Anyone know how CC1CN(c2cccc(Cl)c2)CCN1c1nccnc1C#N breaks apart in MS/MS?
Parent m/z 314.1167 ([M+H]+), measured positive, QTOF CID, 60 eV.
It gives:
147.0673:100[C7H7N4+] 93.0457:70 120.0563:43[C6H6N3+] 118.0659:41[C8H8N+] 79.0301:22 94.0417:22 130.0408:21[C7H4N3+] 117.0580:17[C8H7N+]
